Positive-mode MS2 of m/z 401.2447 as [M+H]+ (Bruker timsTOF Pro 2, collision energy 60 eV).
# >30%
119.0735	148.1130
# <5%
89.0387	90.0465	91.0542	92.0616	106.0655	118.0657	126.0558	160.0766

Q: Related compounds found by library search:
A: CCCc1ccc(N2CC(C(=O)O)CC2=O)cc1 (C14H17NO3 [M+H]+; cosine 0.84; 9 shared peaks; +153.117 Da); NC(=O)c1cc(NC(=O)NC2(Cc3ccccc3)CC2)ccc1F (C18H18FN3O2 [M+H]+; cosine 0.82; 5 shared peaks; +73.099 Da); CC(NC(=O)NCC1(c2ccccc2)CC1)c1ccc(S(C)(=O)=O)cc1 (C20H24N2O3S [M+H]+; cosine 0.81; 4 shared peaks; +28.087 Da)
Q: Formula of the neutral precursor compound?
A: C23H32N2O4
Q: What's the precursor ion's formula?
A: C23H33N2O4+
Q: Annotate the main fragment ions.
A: 148.1130 C10H14N+; 119.0735 C8H9N+; 118.0657 C8H8N+
Q: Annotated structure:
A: CCCc1ccc(N2CC(C(=O)N3CCOCC4(CCOCC4)C3)CC2=O)cc1
